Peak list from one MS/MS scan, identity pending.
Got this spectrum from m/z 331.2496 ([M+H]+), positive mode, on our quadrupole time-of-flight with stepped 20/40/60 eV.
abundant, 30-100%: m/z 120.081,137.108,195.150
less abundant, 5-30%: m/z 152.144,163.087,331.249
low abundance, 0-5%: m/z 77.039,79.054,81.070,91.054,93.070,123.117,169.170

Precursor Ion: C19H31N4O+
Fragments: 195.150 C11H19N2O+, 163.087 C9H11N2O+, 152.144 C10H18N+, 137.108 C8H13N2+, 120.081 C8H10N+
Formula: C19H30N4O
Smiles: Cc1ccc(CNC(=O)NC2CCCCC23CCNCC3)nc1C
